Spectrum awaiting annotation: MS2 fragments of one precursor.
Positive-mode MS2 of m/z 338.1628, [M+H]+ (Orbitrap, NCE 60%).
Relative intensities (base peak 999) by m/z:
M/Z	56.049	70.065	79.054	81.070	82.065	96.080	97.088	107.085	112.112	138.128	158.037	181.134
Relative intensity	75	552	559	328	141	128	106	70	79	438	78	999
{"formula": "C17H24ClN3O2", "smiles": "COc1ccc(Cl)cc1NC(=O)NC1CC2CCCC(C1)N2C"}
